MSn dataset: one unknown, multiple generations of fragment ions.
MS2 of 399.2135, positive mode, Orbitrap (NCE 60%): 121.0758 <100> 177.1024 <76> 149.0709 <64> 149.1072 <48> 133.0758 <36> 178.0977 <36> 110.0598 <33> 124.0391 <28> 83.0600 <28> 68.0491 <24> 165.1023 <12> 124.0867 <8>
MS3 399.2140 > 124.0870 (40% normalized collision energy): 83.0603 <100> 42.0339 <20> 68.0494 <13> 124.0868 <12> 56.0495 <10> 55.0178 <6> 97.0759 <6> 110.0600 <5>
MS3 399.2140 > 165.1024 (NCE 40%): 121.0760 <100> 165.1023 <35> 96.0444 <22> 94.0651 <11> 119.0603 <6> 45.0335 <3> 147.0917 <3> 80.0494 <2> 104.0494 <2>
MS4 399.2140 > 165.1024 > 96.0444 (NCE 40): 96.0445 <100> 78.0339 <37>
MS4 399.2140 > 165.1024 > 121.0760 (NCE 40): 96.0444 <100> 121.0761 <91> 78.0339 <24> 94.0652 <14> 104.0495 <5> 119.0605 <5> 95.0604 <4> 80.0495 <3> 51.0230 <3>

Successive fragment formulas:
C20H27N6O3+ -(C14H17N3O3)-> C6H10N3+
C20H27N6O3+ -(C11H14N4O2)-> C9H13N2O+ -(C4H7N)-> C5H6NO+
C20H27N6O3+ -(C11H14N4O2)-> C9H13N2O+ -(C2H4O)-> C7H9N2+
- How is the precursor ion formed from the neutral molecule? [M+H]+
- What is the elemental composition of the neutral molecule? C20H26N6O3
- Elucidated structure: CN1C(=O)CC(C(=O)NCc2cccnc2N2CCOCC2)C1c1nccn1C
